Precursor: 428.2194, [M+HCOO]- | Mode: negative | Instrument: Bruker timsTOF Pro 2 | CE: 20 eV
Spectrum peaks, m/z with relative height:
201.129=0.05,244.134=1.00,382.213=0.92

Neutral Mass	383.2209
Formula	C22H29N3O3
Smiles	CC(C)c1ccc2c(c1)C1(CCO2)CC1C(=O)NCCc1nc(C(C)C)no1
